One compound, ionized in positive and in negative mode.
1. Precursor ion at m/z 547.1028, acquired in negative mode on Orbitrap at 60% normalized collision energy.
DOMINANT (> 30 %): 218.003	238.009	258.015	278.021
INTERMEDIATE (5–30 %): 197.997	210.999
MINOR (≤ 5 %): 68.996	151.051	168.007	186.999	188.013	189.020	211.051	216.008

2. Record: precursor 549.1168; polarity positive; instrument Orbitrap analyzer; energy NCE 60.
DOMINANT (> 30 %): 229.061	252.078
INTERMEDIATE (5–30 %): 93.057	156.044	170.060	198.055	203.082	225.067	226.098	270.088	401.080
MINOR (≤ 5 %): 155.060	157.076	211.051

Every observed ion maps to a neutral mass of 548.1101 from 547.1028 as [M-H]-, 548.1095 from 549.1168 as [M+H]+.
Q: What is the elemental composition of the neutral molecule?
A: C23H16F8N4O3
Q: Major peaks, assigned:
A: from the [M+H]+ precursor, 270.088 C14H12N3O3+, 198.055 C12H8NO2+, 170.060 C11H8NO+, 157.076 C10H9N2+, 155.060 C10H7N2+
Q: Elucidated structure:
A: c1(NC(=O)Nc2ccc(Oc3ccnc(C(=O)NC)c3)cc2)cc(C(F)(C(F)(F)F)C(F)(F)F)ccc1F
Q: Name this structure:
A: APS6-45
